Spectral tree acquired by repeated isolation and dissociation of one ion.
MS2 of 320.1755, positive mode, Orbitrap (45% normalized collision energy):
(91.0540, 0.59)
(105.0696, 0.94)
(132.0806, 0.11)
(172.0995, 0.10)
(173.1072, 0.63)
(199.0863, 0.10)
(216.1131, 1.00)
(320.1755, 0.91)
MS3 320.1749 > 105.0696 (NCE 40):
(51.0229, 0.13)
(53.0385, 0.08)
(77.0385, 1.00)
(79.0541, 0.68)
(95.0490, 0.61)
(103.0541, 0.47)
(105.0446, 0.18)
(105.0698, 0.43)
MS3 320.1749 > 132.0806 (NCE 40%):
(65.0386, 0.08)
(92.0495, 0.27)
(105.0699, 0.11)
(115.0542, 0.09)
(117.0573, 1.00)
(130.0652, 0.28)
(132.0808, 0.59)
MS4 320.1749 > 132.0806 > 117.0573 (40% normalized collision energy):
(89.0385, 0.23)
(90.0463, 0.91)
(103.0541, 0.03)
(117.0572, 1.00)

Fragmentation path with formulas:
C20H22N3O+ -(C12H13N3O)-> C8H9+
C20H22N3O+ -(C11H12N2O)-> C9H10N+ -(CH3)-> C8H7N+
What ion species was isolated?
[M+H]+
What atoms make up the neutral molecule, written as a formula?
C20H21N3O
Enter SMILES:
c1(C)cc(C)n(-c2ccc(C(=O)NC(C)c3ccccc3)cc2)n1
